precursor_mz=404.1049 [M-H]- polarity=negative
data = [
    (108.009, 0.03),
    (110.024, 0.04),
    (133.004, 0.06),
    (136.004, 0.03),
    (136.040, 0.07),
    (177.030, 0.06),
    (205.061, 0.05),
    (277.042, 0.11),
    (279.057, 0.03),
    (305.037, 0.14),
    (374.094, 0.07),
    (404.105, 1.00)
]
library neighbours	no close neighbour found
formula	C19H17F2N3O5
fragments	374.094 C18H14F2N3O4-; 205.061 C10H9N2O3-; 177.030 C8H5N2O3-; 136.040 C7H6NO2-; 133.004 C6HN2O2-
rdbe	12
groups	amide; lactam; benzene ring; pyridine; aryl fluoride
smiles	C1OC2Cn3cc(C(=O)NCc4ccc(F)cc4F)c(=O)c(O)c3C(=O)N2C1C
name	Cabotegravir
instrument	Orbitrap ID-X
collision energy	merged NCE 20/45/60
